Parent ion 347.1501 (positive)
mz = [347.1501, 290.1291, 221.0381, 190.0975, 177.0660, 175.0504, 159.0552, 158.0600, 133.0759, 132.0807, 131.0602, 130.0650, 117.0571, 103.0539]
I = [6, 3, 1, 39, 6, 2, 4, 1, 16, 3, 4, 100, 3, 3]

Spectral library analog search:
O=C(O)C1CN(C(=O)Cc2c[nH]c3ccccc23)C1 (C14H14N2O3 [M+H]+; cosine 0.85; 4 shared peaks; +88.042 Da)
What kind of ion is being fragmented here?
[M+H]+
What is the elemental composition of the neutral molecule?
C20H18N4O2
Calculated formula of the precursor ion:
C20H19N4O2+
Diagnostic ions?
130.0650 = indolylmethyl (quinolinium)
Identify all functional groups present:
amide; benzene ring; indole
Best-matching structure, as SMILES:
CNC(=O)c1cc2cc(NC(=O)Cc3c[nH]c4ccccc34)ccc2[nH]1
Which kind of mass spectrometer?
Orbitrap ID-X
Energy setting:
stepped or merged NCE 20/30/60
